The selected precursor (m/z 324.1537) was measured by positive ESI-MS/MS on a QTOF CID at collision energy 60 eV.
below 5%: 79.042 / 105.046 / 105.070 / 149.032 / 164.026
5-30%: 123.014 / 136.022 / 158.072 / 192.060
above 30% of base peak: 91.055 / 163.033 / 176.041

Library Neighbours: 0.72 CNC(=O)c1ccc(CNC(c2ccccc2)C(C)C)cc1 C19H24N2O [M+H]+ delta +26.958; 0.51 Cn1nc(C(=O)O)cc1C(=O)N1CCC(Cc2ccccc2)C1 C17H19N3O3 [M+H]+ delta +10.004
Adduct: [M+H]+
Candidate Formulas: C15H24ClF2NO2 (+0.2 ppm), C19H21N3S (+2.5 ppm), C18H23ClFNO (+3.7 ppm), C9H19F2N9S (+3.7 ppm), C13H26ClN3O2S (+9.3 ppm); 36 CHNOPSFCl formulas within 10 ppm
Formula: C19H21N3S
Smiles: CCC(C)(NCc1cnc(-c2cccnc2)s1)c1ccccc1
